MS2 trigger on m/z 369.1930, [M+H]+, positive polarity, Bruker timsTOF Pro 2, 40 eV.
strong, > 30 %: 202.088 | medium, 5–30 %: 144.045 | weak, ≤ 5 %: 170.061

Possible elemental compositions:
C20H24N4O3 (+2.4 ppm), C12H29ClN8OS (-4.4 ppm), C16H20N10O (+9.7 ppm); 58 CHNOPSFCl formulas within 10 ppm
Molecular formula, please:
C20H24N4O3
Identify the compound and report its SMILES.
COCCn1cc(C(=O)NC2(c3noc(C)n3)CCCC2)c2ccccc21
